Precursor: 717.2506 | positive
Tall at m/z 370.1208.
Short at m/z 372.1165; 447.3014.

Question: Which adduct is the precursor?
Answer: [2M+Na]+
Question: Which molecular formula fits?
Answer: C17H21N3O3S
Question: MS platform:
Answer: Bruker timsTOF Pro 2
Question: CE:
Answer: 20 eV
Question: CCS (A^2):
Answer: 274.7
